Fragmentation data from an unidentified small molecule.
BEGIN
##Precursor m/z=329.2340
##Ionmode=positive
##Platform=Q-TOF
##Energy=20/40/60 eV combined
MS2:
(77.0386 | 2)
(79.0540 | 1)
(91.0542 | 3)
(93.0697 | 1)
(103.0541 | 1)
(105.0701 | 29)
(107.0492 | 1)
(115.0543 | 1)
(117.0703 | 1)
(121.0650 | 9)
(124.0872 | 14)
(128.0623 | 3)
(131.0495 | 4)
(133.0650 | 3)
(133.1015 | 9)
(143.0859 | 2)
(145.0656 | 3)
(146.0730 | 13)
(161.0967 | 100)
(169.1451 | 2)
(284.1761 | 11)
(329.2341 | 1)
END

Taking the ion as [M+H]+, the neutral mass is 329.2340 - 1.0073 = 328.2267 Da.
For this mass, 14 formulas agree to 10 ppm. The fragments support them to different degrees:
C11H30ClFN8 +0.4 ppm, 52%
C19H28N4O +1.3 ppm, 99%
C16H29FN4O2 -2.2 ppm, 41%
Fragment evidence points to C19H28N4O; deviation +1.3 ppm, 8 rings plus double bonds.
Annotated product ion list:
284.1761 C17H22N3O+, loss of dimethylamine or ethylamine (C2H7N)
161.0967 C11H13O+, loss of C8H16N4
146.0730 C8H8N3+, loss of C11H21NO
145.0656 C10H9O+, loss of C9H20N4
133.1015 C10H13+, loss of C9H16N4O
131.0495 C9H7O+, loss of C10H22N4
124.0872 C6H10N3+, loss of C13H19NO
121.0650 C8H9O+, loss of C11H20N4
105.0701 C8H9+, loss of C11H20N4O
Answer: N-[2-(dimethylamino)-2-(1-methyl-1H-pyrazol-4-yl)ethyl]-8-methyl-2,3,4,5-tetrahydro-1-benzoxepin-5-amine; C19H28N4O; Cc1ccc2c(c1)OCCCC2NCC(c1cnn(C)c1)N(C)C
